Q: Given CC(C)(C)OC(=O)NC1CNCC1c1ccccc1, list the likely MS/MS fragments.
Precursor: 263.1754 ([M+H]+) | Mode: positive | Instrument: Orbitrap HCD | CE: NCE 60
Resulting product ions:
163.1227 5
146.0960 72
144.0804 4
134.0961 3
131.0726 3
129.0694 100
128.0617 16
117.0695 17
105.0695 4
91.0538 11
68.0491 9
59.0601 11
